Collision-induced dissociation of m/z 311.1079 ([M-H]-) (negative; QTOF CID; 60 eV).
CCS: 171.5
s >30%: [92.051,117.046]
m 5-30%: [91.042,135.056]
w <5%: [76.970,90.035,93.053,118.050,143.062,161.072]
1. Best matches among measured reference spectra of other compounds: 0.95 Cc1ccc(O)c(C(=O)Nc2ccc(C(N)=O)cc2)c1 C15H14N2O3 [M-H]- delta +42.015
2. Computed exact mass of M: 312.1144
3. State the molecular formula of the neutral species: C14H20N2O4S
4. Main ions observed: 117.046 C7H5N2-, 92.051 C6H6N-, 91.042 C6H5N-
5. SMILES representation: CS(=O)(=O)Nc1ccccc1C(=O)NC1CCC(O)CC1
